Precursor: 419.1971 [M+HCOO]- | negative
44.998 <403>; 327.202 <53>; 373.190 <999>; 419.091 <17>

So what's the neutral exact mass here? 374.1988. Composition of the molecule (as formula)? C16H30N4O4S. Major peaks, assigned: 373.190 C16H29N4O4S-, 327.202 C15H27N4O4-. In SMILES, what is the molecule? NCCOCCOCCNC(=O)CCCCC1SCC2NC(=O)NC21. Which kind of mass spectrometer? Orbitrap ID-X. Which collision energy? NCE 15.
